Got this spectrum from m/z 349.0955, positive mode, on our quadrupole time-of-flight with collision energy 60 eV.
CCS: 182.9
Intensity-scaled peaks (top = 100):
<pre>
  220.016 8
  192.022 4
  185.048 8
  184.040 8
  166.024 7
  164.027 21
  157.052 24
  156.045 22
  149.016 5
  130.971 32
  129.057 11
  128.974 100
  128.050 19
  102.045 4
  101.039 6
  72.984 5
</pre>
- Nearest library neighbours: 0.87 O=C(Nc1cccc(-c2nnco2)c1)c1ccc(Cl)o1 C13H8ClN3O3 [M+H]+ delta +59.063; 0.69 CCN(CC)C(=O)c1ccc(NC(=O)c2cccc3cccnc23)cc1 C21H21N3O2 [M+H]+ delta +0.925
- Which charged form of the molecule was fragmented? [M+H]+
- Formula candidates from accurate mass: C11H20F3N2O3PS (-0.6 ppm), C17H17ClN2O4 (+1.5 ppm), C21H11F3N2 (+2.3 ppm), C8H22ClN6O3PS (-5.2 ppm); 108 CHNOPSFCl formulas within 10 ppm
- From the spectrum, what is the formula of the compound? C17H17ClN2O4
- Identify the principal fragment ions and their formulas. 156.045 C10H6NO+; 128.974 C5H2ClO2+; 128.050 C9H6N+
- Which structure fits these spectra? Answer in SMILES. O=C(Nc1cccc(C(=O)N2CCCC(O)C2)c1)c1ccc(Cl)o1
